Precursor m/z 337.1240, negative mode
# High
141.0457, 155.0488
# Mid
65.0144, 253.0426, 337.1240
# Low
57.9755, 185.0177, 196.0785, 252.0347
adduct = [M-H]-
neutral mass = 338.1314
formula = C17H18N6S
fragments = 253.0426 C12H7N5S-
smiles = c1ccc2[nH]c(-c3nn4c(CN5CCCCC5)nnc4s3)cc2c1
instrument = Orbitrap ID-X, MSn scans merged into one pseudo-MS2
collision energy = stepped or merged NCE 20/40/45/60
